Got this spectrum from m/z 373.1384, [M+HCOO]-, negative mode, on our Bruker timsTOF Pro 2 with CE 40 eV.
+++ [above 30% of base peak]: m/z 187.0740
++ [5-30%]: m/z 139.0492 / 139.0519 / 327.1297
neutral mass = 328.1399
formula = C16H19F3N2O2
groups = amide; lactam; benzene ring; trifluoromethyl
smiles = CC(C)(CNC(=O)C1CCC(=O)N1)c1cccc(C(F)(F)F)c1
